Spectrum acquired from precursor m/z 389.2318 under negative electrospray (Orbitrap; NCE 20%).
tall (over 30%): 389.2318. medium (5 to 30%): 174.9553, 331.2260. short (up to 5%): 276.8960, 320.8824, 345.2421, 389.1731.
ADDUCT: [M-H]-
CANDIDATE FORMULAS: C24H35FOS (-0.5 ppm), C21H36F2O2S (-3.4 ppm), C23H34O5 (-4.0 ppm); 21 CHNOPSFCl formulas within 5 ppm
FORMULA: C23H34O5
FRAGMENTS: 331.2260 C21H31O3-
NAME: Treprostinil
SMILES: C(O)(CCCCC)CCC1C(O)CC2Cc3c(cccc3OCC(=O)O)CC21
